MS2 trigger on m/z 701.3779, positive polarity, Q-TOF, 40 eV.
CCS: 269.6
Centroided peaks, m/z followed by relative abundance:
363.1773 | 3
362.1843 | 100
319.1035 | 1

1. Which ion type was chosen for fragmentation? [2M+Na]+
2. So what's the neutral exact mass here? 339.1947
3. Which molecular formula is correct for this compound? C20H25N3O2
4. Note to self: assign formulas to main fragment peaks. 362.1843 C20H25N3NaO2+
